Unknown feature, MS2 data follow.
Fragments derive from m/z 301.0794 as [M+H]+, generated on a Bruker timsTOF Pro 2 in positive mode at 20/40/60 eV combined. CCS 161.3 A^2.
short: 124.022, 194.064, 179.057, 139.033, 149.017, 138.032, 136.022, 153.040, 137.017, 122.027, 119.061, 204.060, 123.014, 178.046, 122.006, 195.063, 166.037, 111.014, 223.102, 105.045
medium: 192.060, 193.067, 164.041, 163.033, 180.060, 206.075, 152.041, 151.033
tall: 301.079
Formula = C11H16N4O2S2
Smiles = C(CNS(C)(=O)=O)Nc1nc(C)nc2scc(C)c12
Name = N-[2-({2,5-dimethylthieno[2,3-d]pyrimidin-4-yl}amino)ethyl]methanesulfonamide
